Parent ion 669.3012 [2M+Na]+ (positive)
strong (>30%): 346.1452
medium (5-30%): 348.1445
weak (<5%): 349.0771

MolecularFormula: C17H25NO3S. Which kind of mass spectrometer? Bruker timsTOF Pro 2. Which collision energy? stepped 20/40/60 eV. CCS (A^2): 257.9.
